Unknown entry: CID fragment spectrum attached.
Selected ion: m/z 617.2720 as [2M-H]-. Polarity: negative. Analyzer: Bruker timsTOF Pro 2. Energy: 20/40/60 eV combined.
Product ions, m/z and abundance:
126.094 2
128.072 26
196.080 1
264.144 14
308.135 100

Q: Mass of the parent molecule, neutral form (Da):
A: 309.1399
Q: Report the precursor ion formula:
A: C32H45N2O6S2-
Q: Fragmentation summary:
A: 264.144 C15H22NOS-, 128.072 C6H10NO2-
Q: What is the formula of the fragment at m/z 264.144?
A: C15H22NOS-
Q: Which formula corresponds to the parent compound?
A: C16H23NO3S
Q: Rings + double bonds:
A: 6
Q: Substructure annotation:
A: carboxylic acid, amide, piperidine, thiophene
Q: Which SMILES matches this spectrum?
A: C(CCc1cc(C)sc1C)C(=O)N1CCCC(C(=O)O)C1
